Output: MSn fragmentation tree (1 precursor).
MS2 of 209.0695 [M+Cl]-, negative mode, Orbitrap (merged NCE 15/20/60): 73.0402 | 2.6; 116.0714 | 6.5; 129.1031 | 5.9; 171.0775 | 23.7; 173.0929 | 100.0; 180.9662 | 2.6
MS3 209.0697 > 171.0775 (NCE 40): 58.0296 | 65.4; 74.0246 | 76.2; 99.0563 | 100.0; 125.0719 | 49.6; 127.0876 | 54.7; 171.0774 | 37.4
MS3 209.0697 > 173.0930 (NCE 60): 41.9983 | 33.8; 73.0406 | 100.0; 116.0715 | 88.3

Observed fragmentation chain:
C7H14ClN2O3- -(ClH3)-> C7H11N2O3-
C7H14ClN2O3- -(ClH)-> C7H13N2O3-
Proposed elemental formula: C7H14N2O3. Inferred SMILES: CC(C)C(NC(=O)CN)C(=O)O. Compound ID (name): Glycyl-L-valine.
